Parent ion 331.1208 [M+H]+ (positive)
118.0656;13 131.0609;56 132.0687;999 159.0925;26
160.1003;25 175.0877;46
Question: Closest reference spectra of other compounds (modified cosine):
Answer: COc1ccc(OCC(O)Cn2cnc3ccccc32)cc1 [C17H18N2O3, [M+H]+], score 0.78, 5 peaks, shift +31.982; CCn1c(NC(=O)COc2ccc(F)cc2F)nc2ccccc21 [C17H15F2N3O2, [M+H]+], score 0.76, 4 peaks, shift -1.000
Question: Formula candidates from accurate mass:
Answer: C18H19ClN2O2 (+0.1 ppm), C17H19N2O3P (+0.6 ppm), C13H16F2N4O4 (-1.3 ppm), C13H20Cl2N6 (+2.6 ppm), C13H22ClF3N2S (-2.8 ppm); 30 CHNOPSFCl formulas within 5 ppm
Question: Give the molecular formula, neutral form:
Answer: C18H19ClN2O2
Question: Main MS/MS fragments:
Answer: 132.0687 C8H8N2+; 131.0609 C8H7N2+
Question: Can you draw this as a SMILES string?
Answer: CCOCCn1c(COc2ccc(Cl)cc2)nc2ccccc21
Question: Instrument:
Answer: Orbitrap ID-X
Question: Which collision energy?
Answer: NCE 60
